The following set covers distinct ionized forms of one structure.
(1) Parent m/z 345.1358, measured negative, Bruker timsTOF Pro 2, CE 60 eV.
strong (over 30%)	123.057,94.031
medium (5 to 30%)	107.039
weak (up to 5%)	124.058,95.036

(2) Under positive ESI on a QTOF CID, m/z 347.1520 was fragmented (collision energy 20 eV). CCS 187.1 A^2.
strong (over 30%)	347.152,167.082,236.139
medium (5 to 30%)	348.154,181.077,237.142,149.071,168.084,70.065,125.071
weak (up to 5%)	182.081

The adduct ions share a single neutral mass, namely 346.1431 from 345.1358 as [M-H]-, 346.1447 from 347.1520 as [M+H]+.
{"formula": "C17H19FN4O3", "fragments": "from the [M-H]- precursor, 123.057 C6H7N2O-", "smiles": "CC(=O)NCc1cc(OC2CCN(C(=O)c3cc(F)c[nH]3)C2)ccn1"}
